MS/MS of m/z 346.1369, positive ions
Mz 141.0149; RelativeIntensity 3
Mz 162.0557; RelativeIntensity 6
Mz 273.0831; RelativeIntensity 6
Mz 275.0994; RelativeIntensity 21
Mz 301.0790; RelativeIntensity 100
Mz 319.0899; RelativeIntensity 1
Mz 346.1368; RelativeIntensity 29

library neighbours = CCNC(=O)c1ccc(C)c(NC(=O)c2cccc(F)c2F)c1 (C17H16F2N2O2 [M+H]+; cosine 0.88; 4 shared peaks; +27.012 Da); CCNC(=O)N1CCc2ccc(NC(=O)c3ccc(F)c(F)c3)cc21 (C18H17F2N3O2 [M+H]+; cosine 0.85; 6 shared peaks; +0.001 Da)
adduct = [M+H]+
neutral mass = 345.1289
formula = C18H17F2N3O2
fragments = 301.0790 C16H11F2N2O2+, 275.0994 C15H13F2N2O+, 273.0831 C15H11F2N2O+
rdbe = 11
smiles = C(=O)(Nc1ccc2c(c1)N(C(=O)NCC)CC2)c1cc(F)cc(F)c1
instrument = Bruker timsTOF Pro 2
collision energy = 20 eV
ccs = 184.6
